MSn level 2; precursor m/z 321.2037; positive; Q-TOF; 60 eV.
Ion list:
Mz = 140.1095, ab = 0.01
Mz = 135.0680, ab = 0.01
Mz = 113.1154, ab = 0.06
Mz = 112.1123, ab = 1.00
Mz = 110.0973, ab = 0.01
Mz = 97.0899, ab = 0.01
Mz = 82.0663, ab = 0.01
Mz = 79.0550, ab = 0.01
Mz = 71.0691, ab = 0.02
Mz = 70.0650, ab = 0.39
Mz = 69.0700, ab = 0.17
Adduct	[M+H]+
Formula	C15H24N6O2
Smiles	O=C(CN1CCC(C)CC1)N1Cc2nnc(C)n2CC1C(N)=O
Name	3-methyl-7-[2-(4-methylpiperidin-1-yl)acetyl]-5H,6H,7H,8H-[1,2,4]triazolo[4,3-a]pyrazine-6-carboxamide
